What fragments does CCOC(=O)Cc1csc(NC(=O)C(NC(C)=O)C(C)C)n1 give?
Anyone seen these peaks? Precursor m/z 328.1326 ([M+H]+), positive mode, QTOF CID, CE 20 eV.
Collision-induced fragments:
BIG PEAKS: m/z 187.054 [C7H11N2O2S+]
MID-SIZE PEAKS: m/z 113.017 [C4H5N2S+] 114.092 [C6H12NO+]
SMALL PEAKS: m/z 141.012 [C5H5N2OS+] 189.050 310.123 [C14H20N3O3S+] 328.134 [C14H22N3O4S+]
